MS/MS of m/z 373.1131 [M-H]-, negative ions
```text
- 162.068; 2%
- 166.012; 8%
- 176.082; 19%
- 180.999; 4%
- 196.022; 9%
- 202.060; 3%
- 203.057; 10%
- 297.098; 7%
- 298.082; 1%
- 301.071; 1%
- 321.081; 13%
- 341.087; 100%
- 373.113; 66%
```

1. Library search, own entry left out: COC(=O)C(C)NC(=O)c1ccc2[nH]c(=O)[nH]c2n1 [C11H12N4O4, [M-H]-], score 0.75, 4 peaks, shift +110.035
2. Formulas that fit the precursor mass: C15H17F3N4O4 (+0.5 ppm), C11H24FN4O5PS (+3.9 ppm), C11H13F3N10O2 (+7.7 ppm); 117 CHNOPSFCl formulas within 10 ppm
3. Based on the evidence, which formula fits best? C15H17F3N4O4
4. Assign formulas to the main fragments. 341.087 C14H12F3N4O3-; 203.057 C9H7N4O2-; 196.022 C6H5F3NO3-; 176.082 C9H10N3O-; 166.012 C5H3F3NO2-
5. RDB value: 8
6. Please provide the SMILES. Cc1c(CC(=O)NC(CC(F)(F)F)C(=O)OC)c(C)nc2cc(=O)[nH]n12
7. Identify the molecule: methyl 2-(2-{5,7-dimethyl-2-oxo-1H,2H-pyrazolo[1,5-a]pyrimidin-6-yl}acetamido)-4,4,4-trifluorobutanoate
8. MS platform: Bruker timsTOF Pro 2
9. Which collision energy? 20 eV
10. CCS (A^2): 180.7
